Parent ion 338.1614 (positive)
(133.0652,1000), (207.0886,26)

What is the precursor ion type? [M+H]+
Which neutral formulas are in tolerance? C18H19N5O2 (+0.7 ppm), C12H24ClF4N3O (-0.8 ppm), C15H20FN5O3 (-2.7 ppm), C13H20ClN9 (+3.3 ppm), C16H24N3O3P (-4.2 ppm); 19 CHNOPSFCl formulas within 5 ppm
What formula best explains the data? C18H19N5O2
Functional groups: amide; benzene ring; pyrimidine
Candidate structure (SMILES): N1(C(=O)c2ccc(C)cc2C)CC(Oc2cc(C)nc3ncnn23)C1
Which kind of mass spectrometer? Orbitrap ID-X
CE: 30% (normalized)
